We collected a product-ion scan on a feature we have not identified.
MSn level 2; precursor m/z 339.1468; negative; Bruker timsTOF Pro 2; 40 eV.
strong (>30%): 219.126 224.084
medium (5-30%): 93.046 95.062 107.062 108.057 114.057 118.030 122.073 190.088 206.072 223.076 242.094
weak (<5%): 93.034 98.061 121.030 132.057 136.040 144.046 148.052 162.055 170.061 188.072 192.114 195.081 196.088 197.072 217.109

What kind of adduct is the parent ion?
[M-H]-
Assign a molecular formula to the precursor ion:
C18H19N4O3-
What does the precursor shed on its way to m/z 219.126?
C7H4O2
Formula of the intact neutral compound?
C18H20N4O3
Can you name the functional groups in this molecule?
amide, phenol, benzene ring, pyrrolidine, pyrimidine
Identify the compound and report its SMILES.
Cc1nccc(CNC(=O)C2CCCN2C(=O)c2ccccc2O)n1
Exam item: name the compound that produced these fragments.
1-(2-hydroxybenzoyl)-N-[(2-methylpyrimidin-4-yl)methyl]pyrrolidine-2-carboxamide
